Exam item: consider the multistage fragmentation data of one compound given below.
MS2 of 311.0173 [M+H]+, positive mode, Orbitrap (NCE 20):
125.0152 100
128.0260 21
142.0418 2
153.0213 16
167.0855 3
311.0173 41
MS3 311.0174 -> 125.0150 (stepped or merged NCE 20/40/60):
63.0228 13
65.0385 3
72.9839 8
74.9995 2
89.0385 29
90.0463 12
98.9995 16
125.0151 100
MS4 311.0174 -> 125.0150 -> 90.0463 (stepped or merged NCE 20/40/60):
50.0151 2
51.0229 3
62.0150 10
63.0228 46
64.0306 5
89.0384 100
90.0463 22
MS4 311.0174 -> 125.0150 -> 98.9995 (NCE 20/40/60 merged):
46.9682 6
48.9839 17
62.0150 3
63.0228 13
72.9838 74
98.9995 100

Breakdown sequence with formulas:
C14H13Cl2N2S+ -(C7H7ClN2S)-> C7H6Cl+ -(Cl)-> C7H6+
C14H13Cl2N2S+ -(C7H7ClN2S)-> C7H6Cl+ -(C2H2)-> C5H4Cl+
1. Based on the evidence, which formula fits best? C14H12Cl2N2S
2. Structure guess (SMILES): S=C(NCc1cccc(Cl)c1)Nc1ccc(Cl)cc1
3. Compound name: N-(3-chlorobenzyl)-N'-(4-chlorophenyl)thiourea
